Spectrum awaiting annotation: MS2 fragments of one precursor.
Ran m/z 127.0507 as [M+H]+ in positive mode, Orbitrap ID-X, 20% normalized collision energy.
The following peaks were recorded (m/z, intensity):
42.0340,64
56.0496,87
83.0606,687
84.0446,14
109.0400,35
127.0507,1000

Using [M+H]+, the arithmetic 127.0507 - 1.0073 gives 126.0434 Da for M.
Only C5H6N2O2 fits within 5 ppm (+3.9 ppm, RDBE 4).
Breaking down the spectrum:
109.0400 C5H5N2O+, loss of water (H2O)
83.0606 C4H7N2+, loss of carbon dioxide (CO2)
Putative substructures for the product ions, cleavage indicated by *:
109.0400 *C(=O)c1cn[nH]c1C
83.0606 *c1cn[nH]c1C
Solution: 3-Methyl-1H-pyrazole-4-carboxylic acid (C5H6N2O2), SMILES Cc1[nH]ncc1C(=O)O.
